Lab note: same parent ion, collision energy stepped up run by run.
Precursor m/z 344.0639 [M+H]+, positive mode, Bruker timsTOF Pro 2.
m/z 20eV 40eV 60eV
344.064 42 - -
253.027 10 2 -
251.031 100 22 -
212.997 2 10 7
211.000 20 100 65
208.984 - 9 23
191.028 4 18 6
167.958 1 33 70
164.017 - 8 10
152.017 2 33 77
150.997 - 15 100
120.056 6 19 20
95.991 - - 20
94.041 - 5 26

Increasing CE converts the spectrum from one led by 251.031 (C11H11N2OS2+) to one led by 150.997 (C6H3N2OS+).
fragments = 251.031 C11H11N2OS2+; 208.984 C8H5N2OS2+; 167.958 C6H2NOS2+; 150.997 C6H3N2OS+; 120.056 C6H6N3+; 94.041 C4H4N3+
formula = C15H13N5OS2
smiles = C=CCn1c(SCCn2cc(C#N)cn2)nc2ccsc2c1=O
